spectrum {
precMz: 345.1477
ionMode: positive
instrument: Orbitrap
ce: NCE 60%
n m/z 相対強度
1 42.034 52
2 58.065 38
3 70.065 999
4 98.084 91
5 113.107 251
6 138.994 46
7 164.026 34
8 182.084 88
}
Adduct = [M+H]+
Formula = C18H21ClN4O
Smiles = CN1CCN(CC(C#N)Cc2cc(-c3ccccc3Cl)on2)CC1
